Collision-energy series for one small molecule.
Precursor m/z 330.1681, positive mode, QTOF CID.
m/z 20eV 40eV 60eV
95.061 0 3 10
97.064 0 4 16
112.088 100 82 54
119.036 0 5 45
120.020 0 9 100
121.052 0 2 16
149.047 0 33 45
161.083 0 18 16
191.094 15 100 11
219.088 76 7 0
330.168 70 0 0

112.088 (C5H10N3+) is most intense at low collision energy but is overtaken by 120.020 (C5H2N3O+) at high collision energy.
Q: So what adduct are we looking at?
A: [M+H]+
Q: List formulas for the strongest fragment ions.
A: 219.088 C10H11N4O2+; 191.094 C9H11N4O+; 161.083 C8H9N4+; 149.047 C6H5N4O+; 121.052 C5H5N4+; 120.020 C5H2N3O+; 119.036 C5H3N4+; 112.088 C5H10N3+
Q: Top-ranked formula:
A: C15H19N7O2
Q: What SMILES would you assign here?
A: n1(C(C)C)ncc2c(=O)n(CC(=O)Nc3cc(C)nn3C)cnc21
